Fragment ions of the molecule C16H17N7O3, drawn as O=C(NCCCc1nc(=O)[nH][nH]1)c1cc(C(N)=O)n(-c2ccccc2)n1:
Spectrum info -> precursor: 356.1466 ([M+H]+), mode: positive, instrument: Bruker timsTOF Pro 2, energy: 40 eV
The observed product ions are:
ions <- data.frame(mass = c(116.0503, 126.0672, 143.0610, 171.0562, 197.0356, 214.0618, 232.0727),
  rel = c(3, 15, 3, 14, 11, 100, 3),
  label = c(NA, "C5H8N3O+", "C9H7N2+", "C10H7N2O+", "C11H5N2O2+", "C11H8N3O2+", NA))
CCS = 194.1
